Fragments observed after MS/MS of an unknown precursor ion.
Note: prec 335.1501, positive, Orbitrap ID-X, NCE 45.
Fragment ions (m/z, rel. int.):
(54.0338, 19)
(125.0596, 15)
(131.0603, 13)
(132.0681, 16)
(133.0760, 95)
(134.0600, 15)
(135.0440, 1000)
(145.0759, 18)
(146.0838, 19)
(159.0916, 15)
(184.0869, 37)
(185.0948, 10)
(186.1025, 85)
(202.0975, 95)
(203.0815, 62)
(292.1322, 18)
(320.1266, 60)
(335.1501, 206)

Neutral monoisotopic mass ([M+H]+): 335.1501 - 1.0073 = 334.1428 Da
Accurate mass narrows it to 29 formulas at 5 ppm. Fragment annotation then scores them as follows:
C19H18N4O2 -0.5 ppm, 100%
C9H16F2N10O2 +0.7 ppm, 100%
C10H20FN8O2P -0.8 ppm, 100%
C16H19FN4O3 -3.9 ppm, 95%
Parsimony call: C19H18N4O2 (-0.5 ppm, RDBE 13) beats C9H16F2N10O2, which covers the fragments equally but needs more heteroatom kinds.
Diagnostic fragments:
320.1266 C18H16N4O2+, loss of a methyl radical (CH3)
203.0815 C11H11N2O2+, loss of C8H8N2
133.0760 C8H9N2+, loss of C11H10N2O2
Here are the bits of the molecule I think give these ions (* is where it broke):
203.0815 *CCc1noc(-c2ccc(OC)cc2)n1
133.0760 *n1c(C)nc2ccccc21
We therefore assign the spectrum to COc1ccc(-c2nc(CCn3c(C)nc4ccccc43)no2)cc1, a compound of formula C19H18N4O2.
